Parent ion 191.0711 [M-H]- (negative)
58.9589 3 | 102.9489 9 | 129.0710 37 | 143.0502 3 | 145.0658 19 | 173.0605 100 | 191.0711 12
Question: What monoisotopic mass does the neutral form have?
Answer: 192.0786
Question: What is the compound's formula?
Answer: C11H12O3
Question: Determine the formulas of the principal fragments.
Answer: 173.0605 C11H9O2-; 145.0658 C10H9O-; 129.0710 C10H9-
Question: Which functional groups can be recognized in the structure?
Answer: carboxylic acid; alcohol; benzene ring
Question: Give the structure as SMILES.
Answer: c12ccccc1CC(O)(C(=O)O)CC2
Question: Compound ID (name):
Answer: 2-hydroxy-1,2,3,4-tetrahydronaphthalene-2-carboxylic acid
Question: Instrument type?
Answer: Orbitrap ID-X
Question: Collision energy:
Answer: NCE 30
